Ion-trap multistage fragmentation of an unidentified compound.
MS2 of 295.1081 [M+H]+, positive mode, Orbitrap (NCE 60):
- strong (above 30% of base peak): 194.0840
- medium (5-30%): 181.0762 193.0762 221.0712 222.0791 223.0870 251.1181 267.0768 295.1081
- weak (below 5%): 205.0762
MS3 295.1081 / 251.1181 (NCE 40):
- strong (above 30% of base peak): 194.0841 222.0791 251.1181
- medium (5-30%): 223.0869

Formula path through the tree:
C17H15N2O3+, minus CO2 gives C16H15N2O+
{"formula": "C17H14N2O3", "class": "Organoheterocyclic compounds > Quinolines and derivatives > Quinoline carboxylic acids", "smiles": "CCn1cc(C(=O)O)c(=O)c2ccc(-c3ccncc3)cc21", "name": "Rosoxacin"}
